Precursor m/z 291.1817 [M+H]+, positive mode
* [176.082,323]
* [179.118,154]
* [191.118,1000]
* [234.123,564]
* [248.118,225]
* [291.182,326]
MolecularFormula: C15H22N4O2. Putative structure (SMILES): N1(c2ccc(CNC(=O)NC3CC3)cn2)CCOC(C)C1. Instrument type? Orbitrap ID-X. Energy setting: 30% (normalized).
